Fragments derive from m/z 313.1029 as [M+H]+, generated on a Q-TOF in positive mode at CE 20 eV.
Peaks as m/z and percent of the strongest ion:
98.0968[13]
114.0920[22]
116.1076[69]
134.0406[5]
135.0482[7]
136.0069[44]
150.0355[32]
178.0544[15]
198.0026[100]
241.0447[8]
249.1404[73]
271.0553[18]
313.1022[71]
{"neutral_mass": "312.0944", "precursor_ion": "C14H18FN2O3S+", "fragments": "271.0553 C11H12FN2O3S+, 198.0026 C8H5FNO2S+, 136.0069 C3H6NO3S+, 116.1076 C6H14NO+, 114.0920 C6H12NO+", "formula": "C14H17FN2O3S", "rdbe": "7", "groups": "sulfonamide; benzene ring; indole; aryl fluoride", "smiles": "C1CN(S(=O)(=O)c2c[nH]c3cccc(F)c23)CC(C)CO1"}
